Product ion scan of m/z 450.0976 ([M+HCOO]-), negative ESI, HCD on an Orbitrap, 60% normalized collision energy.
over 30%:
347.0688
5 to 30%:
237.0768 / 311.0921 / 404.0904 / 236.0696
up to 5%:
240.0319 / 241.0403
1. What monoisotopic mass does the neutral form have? 405.0993
2. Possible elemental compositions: C21H16ClN5O2 (+0.4 ppm), C10H21ClFN7O5S (-0.9 ppm), C16H16ClF4N5O (+3.6 ppm); 91 CHNOPSFCl formulas within 5 ppm
3. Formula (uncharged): C21H16ClN5O2
4. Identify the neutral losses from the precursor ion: CH2O2 (formic acid from the adduct) to 404.0904
5. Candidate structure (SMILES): CNC(=O)c1cc(C(=O)c2ccc3nc(Nc4ccc(Cl)cc4)[nH]c3c2)ccn1
6. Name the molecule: 4-{2-[(4-CHLOROPHENYL)AMINO]-1H-1,3-BENZODIAZOLE-5-CARBONYL}-N-METHYLPYRIDINE-2-CARBOXAMIDE
